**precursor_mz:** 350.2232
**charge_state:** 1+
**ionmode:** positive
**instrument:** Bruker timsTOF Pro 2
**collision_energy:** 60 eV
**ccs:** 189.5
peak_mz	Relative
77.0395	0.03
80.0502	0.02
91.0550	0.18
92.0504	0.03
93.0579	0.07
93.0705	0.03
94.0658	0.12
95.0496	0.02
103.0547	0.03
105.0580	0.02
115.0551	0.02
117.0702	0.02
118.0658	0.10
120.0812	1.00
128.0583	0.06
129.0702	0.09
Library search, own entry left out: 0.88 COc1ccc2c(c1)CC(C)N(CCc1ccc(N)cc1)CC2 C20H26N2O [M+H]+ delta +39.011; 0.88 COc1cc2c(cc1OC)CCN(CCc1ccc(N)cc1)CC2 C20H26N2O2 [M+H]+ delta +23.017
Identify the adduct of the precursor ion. [M+H]+
Candidate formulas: C14H29ClFN7 (+0.6 ppm), C22H27N3O (+1.5 ppm), C12H25F2N9O (+2.6 ppm), C14H31N5O3S (+3.3 ppm), C19H31N3OS (-8.2 ppm); 20 CHNOPSFCl formulas within 10 ppm
Suggest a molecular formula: C22H27N3O
Proposed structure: CC(Cc1ccncc1)NC(=O)N1CC(c2ccccc2)C2(CCC2)C1
